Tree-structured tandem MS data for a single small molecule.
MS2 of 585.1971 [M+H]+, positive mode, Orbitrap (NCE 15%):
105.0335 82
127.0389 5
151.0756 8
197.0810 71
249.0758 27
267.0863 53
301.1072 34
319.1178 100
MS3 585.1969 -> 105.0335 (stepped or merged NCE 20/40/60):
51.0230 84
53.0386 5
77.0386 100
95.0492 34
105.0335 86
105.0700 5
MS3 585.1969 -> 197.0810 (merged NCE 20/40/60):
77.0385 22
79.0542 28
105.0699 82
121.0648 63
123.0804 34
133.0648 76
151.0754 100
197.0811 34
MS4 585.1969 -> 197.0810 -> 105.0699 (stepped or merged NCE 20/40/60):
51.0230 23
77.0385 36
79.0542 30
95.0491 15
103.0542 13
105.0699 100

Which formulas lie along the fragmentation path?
C30H33O12+ -(C23H28O11)-> C7H5O+
C30H33O12+ -(C20H20O8)-> C10H13O4+ -(C2H4O4)-> C8H9+
Question: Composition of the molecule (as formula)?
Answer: C30H32O12
Question: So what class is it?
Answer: Lipids and lipid-like molecules > Prenol lipids > Terpene glycosides
Question: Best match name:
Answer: Benzoylpaeoniflorin
Question: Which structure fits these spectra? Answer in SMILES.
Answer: CC12CC3(O)OC(O1)C1(COC(=O)c4ccccc4)C3CC21OC1OC(COC(=O)c2ccccc2)C(O)C(O)C1O
Question: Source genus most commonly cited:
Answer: Paeonia
